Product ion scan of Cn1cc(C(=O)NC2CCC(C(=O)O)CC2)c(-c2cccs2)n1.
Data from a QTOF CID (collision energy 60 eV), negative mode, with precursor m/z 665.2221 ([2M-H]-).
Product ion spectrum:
s (over 30%)	332.108
m (5 to 30%)	163.034 168.066
w (up to 5%)	314.097
